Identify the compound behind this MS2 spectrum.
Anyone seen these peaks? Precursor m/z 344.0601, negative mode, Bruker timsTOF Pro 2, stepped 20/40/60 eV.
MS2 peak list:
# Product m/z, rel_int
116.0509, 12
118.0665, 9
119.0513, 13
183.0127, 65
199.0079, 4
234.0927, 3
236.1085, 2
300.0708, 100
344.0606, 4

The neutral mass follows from [M-H]- as 344.0601 + 1.0073 = 345.0674 Da.
formula_candidates=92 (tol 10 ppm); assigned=C17H15NO5S; error=+0.8 ppm; rdbe=11
Top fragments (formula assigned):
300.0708 C16H14NO3S-, loss of carbon dioxide (CO2)
183.0127 C8H7O3S-, loss of C9H7NO2
119.0513 C8H7O-, loss of C9H7NO4S
118.0665 C8H8N-, loss of C9H6O5S
116.0509 C8H6N-, loss of C9H8O5S
Substructure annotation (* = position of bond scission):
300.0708 *c1cccc2c1N(S(=O)(=O)c1ccc3c(c1)CCO3)CC2
183.0127 *S(=O)(=O)c1ccc2c(c1)CCO2
119.0513 *c1ccc2c(c1)CCO2
118.0665 *c1cccc2c1N(*)CC2
Top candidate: 1-(2,3-dihydro-1-benzofuran-5-sulfonyl)-2,3-dihydro-1H-indole-7-carboxylic acid, C17H15NO5S, SMILES O=C(O)c1cccc2c1N(S(=O)(=O)c1ccc3c(c1)CCO3)CC2
